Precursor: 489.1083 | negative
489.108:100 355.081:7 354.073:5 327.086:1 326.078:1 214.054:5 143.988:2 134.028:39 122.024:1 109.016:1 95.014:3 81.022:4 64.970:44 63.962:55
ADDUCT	[M-H]-
NEUTRAL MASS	490.1174
FORMULA	C24H21F3N2O4S
SMILES	O=C(Cn1cc(S(=O)(=O)N2CCCC2)ccc1=O)c1ccc(-c2cccc(C(F)(F)F)c2)cc1
NAME	TBOPP
INSTRUMENT	Orbitrap ID-X, MSn scans merged into one pseudo-MS2
COLLISION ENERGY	merged NCE 20/40/45/60
